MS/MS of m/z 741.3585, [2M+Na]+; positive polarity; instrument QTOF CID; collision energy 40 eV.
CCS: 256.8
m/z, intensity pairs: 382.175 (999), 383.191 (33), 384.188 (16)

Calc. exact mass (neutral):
359.1845
Anyone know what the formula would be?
C19H25N3O4
